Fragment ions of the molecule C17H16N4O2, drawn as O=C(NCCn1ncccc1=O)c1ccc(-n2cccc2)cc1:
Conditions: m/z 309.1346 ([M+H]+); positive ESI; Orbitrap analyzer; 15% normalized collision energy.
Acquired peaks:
Big peaks	170.0600 [C11H8NO+]
Mid-size peaks	123.0552 [C6H7N2O+], 213.1023 [C13H13N2O+], 309.1345 [C17H17N4O2+]
